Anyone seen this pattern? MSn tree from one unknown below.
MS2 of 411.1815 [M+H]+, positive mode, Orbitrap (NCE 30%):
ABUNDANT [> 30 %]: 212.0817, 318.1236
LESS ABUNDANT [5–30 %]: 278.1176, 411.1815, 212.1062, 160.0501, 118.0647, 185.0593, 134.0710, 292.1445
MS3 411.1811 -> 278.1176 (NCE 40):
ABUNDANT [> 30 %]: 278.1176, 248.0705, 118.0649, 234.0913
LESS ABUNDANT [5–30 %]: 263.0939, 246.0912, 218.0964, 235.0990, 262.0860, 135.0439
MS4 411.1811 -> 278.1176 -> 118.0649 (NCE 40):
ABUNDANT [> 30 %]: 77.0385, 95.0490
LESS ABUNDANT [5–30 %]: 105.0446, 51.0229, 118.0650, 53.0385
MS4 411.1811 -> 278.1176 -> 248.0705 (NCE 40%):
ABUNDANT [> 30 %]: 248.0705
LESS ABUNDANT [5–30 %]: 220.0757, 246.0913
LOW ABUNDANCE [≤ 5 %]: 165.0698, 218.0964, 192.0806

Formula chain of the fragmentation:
C25H23N4O2+ -(C7H7N3)-> C18H16NO2+ -(C10H8O2)-> C8H8N+
C25H23N4O2+ -(C7H7N3)-> C18H16NO2+ -(C2H6)-> C16H10NO2+
What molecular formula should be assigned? C25H22N4O2
Compound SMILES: COc1ccccc1C1C(C(=O)Nc2ccccc2)=C(C)Nc2nc3ccccc3n21
